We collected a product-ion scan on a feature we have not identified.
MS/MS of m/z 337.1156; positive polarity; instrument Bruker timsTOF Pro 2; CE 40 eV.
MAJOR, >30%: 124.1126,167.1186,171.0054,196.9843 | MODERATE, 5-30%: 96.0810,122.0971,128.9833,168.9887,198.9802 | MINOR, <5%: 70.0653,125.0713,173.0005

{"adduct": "[M+H]+", "neutral_mass": "336.1079", "formula": "C15H20N4OS2", "smiles": "Cc1cc2sc(NC(=O)NC3CCN(C4CC4)CC3)nc2s1"}
